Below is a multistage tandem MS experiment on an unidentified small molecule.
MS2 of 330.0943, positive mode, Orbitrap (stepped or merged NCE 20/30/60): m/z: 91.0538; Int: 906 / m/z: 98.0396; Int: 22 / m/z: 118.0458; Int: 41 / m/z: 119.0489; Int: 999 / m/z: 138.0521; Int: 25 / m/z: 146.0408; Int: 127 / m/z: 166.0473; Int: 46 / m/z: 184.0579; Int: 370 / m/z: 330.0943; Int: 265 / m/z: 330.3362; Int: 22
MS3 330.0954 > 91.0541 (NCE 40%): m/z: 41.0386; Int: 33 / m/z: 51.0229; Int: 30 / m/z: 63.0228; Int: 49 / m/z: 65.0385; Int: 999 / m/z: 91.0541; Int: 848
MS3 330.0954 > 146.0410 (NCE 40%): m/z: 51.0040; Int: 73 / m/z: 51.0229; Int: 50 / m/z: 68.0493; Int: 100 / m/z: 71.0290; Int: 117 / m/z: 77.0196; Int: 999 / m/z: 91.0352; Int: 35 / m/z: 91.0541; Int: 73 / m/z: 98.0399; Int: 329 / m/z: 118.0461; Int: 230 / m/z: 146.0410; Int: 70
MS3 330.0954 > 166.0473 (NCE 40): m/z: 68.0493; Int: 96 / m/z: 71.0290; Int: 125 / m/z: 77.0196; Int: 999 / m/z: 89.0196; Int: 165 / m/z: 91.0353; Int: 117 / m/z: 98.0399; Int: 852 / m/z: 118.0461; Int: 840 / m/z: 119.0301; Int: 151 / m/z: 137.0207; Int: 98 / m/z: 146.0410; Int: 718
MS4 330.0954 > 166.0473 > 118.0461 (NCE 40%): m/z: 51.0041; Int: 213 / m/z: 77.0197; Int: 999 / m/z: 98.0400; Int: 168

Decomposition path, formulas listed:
C15H15F3NO4+ -(C8H8F3NO4)-> C7H7+
C15H15F3NO4+ -(C9H9FO3)-> C6H6F2NO+
C15H15F3NO4+ -(C9H8O3)-> C6H7F3NO+ -(CHFO)-> C5H6F2N+
Ion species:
[M+H]+
Formula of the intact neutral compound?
C15H14F3NO4
SMILES:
O=C(C1COc2ccccc21)N1CCC(C(=O)O)(C(F)(F)F)C1
